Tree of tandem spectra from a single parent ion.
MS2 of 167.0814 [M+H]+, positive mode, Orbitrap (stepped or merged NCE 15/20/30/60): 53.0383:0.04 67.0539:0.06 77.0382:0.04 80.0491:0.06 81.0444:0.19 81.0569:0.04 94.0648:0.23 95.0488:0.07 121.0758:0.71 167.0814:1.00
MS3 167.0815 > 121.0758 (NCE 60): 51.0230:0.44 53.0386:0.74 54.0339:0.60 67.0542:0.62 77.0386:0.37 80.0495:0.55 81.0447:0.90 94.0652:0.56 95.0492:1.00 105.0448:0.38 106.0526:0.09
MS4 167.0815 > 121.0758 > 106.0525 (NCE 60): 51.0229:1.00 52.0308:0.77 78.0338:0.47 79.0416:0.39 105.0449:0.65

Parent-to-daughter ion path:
C8H11N2O2+ -(CH2O2)-> C7H9N2+ -(CH3)-> C6H6N2+
What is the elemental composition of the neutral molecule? C8H10N2O2
Title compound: 4,5,6,7-tetrahydro-1H-indazole-6-carboxylic acid
Putative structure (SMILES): c12cn[nH]c1CC(C(=O)O)CC2
